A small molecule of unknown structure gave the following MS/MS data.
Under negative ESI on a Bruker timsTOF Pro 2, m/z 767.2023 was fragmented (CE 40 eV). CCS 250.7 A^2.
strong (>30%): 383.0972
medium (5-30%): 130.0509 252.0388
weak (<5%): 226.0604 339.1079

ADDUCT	[2M-H]-
PRECURSOR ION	C32H29F6N8O8-
FORMULA	C16H15F3N4O4
RDBE	10
SMILES	Cc1c(C(=O)N2CCOC(C(=O)O)C2)cnn1-c1ccc(C(F)(F)F)cn1
